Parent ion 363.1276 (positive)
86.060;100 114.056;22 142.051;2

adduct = [M+H]+
formula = C14H17F3N4O4
fragments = 114.056 C5H8NO2+; 86.060 C4H8NO+
groups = amide; lactam; morpholine; pyrrolidine; trifluoromethyl
smiles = Cc1noc(C2(C(F)(F)F)CCN(C(=O)CN3CCOCC3=O)C2)n1
name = 4-{2-[3-(3-methyl-1,2,4-oxadiazol-5-yl)-3-(trifluoromethyl)pyrrolidin-1-yl]-2-oxoethyl}morpholin-3-one
instrument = Bruker timsTOF Pro 2
collision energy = 60 eV
ccs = 174.1
